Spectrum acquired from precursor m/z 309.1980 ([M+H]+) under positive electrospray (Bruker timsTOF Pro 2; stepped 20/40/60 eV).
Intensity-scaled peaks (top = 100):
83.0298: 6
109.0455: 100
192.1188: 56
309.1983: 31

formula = C17H25FN2O2
groups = alcohol, secondary amine, tertiary amine, benzene ring, piperidine, aryl fluoride
smiles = OC1(CNC2CCN(Cc3cccc(F)c3)CC2)CCOC1
name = 3-[({1-[(3-fluorophenyl)methyl]piperidin-4-yl}amino)methyl]oxolan-3-ol
